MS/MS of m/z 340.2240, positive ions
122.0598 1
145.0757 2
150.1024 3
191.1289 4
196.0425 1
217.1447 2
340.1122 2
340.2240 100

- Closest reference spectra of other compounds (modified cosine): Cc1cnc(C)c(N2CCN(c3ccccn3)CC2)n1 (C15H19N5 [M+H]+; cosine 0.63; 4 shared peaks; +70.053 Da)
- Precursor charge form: [M+H]+
- Candidate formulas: C18H25N7 (-1.2 ppm), C17H35ClFNS (+1.3 ppm), C17H29N3O4 (+2.7 ppm), C15H26FN7O (-4.6 ppm); 11 CHNOPSFCl formulas within 5 ppm
- Which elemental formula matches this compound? C18H25N7
- Assigned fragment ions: 191.1289 C10H15N4+
- Anyone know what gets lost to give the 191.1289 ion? C8H11N3
- In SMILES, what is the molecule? CCc1cc(N2CCN(c3nccc(N4CCCC4)n3)CC2)ncn1
- Which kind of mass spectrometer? Orbitrap ID-X
- Energy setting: NCE 20
